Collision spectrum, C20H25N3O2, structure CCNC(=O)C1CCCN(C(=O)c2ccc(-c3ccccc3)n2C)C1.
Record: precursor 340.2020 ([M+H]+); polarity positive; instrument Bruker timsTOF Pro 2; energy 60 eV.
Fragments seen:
84.081/0.03 [C5H10N+]
115.055/1.00
127.055/0.03 [C10H7+]
128.062/0.06
129.070/0.14
156.081/0.06 [C11H10N+]
184.076/0.39 [C12H10NO+]
